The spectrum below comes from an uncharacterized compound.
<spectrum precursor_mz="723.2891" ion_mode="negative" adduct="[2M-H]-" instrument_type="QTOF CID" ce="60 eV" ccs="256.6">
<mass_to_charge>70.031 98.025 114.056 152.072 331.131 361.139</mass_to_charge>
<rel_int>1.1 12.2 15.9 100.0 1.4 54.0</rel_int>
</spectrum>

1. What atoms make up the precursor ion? C36H43N4O12-
2. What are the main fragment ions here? 361.139 C18H21N2O6-; 152.072 C8H10NO2-; 114.056 C5H8NO2-
3. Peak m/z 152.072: C8H10NO2-
4. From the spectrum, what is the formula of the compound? C18H22N2O6
5. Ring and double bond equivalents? 9
6. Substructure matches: carboxylic acid; amide; lactam; methoxy; benzene ring; pyrrolidine
7. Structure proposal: N1(c2ccc(OC)c(OC)c2)CC(C(=O)N2CCC(C(=O)O)C2)CC1=O
